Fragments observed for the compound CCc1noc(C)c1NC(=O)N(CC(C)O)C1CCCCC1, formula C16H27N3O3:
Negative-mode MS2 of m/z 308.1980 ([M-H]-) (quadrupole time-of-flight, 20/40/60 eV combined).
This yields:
**s [>30%]** 308.1980 [C16H26N3O3-],152.0589 [C7H8N2O2-],98.0255 [C4H4NO2-],70.0305 [C3H4NO-]
**m [5-30%]** 151.0511 [C7H7N2O2-],138.1281 [C9H16N-],125.0725 [C6H9N2O-]
**w [<5%]** 165.1017 [C9H13N2O-],154.1233 [C9H16NO-],141.1021 [C7H13N2O-],123.0200 [C5H3N2O2-]
Ion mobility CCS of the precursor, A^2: 179.3
